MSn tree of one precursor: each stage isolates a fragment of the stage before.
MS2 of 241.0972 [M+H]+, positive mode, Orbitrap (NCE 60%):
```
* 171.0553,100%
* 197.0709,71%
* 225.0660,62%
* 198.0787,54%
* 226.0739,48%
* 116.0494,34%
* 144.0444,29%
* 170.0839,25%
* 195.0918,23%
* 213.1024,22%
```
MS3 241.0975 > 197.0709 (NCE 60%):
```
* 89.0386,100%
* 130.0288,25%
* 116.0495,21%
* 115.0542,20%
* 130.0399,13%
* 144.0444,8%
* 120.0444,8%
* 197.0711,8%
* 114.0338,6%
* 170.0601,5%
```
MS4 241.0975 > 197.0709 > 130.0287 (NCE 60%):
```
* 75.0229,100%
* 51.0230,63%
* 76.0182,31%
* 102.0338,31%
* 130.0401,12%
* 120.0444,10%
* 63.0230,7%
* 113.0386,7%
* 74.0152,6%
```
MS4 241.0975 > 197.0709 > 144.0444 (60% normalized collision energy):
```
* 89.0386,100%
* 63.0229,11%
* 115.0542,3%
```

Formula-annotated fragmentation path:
C14H13N2O2+ -(C2H4O)-> C12H9N2O+ -(C3H3N)-> C9H6NO+
Formula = C14H12N2O2
Smiles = CC(C)c1nc2c([nH]1)C(=O)C(=O)c1ccccc1-2
